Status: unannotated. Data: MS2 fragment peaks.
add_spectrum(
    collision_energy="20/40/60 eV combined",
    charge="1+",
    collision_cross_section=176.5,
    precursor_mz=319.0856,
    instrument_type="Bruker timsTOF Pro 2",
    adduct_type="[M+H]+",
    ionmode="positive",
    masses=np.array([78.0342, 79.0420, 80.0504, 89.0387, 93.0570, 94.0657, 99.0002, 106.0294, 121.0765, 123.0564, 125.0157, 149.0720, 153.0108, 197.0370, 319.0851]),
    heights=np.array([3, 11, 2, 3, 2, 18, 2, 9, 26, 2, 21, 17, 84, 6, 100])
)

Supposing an [M+H]+ ion, M works out to 319.0856 - 1.0073 = 318.0783 Da.
Tolerance 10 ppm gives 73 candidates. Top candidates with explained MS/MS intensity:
C14H14N4O3S -1.1 ppm, 100%
C11H12F2N4O5 +2.4 ppm, 100%
C16H15ClN2O3 +3.8 ppm, 100%
C14H12ClFN6 -4.0 ppm, 100%
C15H15N2O4P +4.3 ppm, 100%
Fragment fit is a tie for C16H15ClN2O3 and C14H14N4O3S. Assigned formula C16H15ClN2O3 (+3.8 ppm, RDBE 10).
Sub-formulas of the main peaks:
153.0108 C8H6ClO+, loss of C8H10N2O2
125.0157 C7H6Cl+, loss of C9H10N2O3; chlorobenzyl
121.0765 C7H9N2+, loss of C9H7ClO3
106.0294 C6H4NO+, loss of C10H12ClNO2
79.0420 C5H5N+, loss of C11H11ClNO3
Pieces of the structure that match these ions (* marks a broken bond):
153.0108 *C(=O)c1cccc(C)c1Cl
125.0157 *c1cccc(C)c1Cl
106.0294 *C(=O)c1ccncc1
79.0420 *c1ccncc1
Solution: 2-[(pyridin-4-yl)formamido]ethyl 2-chloro-3-methylbenzoate (C16H15ClN2O3), SMILES Cc1cccc(C(=O)OCCNC(=O)c2ccncc2)c1Cl.
